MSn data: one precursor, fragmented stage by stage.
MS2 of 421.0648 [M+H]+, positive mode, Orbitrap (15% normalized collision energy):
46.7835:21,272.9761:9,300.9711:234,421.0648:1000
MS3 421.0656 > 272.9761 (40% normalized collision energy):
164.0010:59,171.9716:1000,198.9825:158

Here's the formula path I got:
C19H19Cl2N4OS+ -(C10H12O)-> C9H7Cl2N4S+
Molecular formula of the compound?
C19H18Cl2N4OS
Elucidated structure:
Cc1cc(C)c(C(=O)CSc2nnc(-c3ccc(Cl)cc3Cl)n2N)c(C)c1
